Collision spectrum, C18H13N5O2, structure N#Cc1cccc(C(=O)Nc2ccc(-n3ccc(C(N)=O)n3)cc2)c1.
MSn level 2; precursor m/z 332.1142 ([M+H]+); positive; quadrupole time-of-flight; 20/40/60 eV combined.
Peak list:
|mass/charge|Rel. Int. [%]|annotation|
|---:|---:|---:|
|75.023|2|C6H3+|
|102.034|40|C7H4N+|
|130.029|60|C8H4NO+|
|141.045|3|C9H5N2+|
|315.088|100|C18H11N4O2+|
Collision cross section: 182.9
